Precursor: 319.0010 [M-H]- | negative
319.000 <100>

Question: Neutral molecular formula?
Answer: C15H9ClO6
Question: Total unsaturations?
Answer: 11
Question: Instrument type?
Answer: Orbitrap ID-X
Question: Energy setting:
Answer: 20% (normalized)
